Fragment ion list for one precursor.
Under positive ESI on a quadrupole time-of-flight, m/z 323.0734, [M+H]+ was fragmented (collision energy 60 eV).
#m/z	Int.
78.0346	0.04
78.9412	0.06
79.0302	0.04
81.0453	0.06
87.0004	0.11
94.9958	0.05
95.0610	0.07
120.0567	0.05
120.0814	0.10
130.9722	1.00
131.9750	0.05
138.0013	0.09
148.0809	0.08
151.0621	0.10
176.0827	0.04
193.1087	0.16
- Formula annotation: C14H15ClN4OS
- Report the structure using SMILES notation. n1nc(C(=O)NCc2ccc(Cl)s2)ccc1N1CCCC1
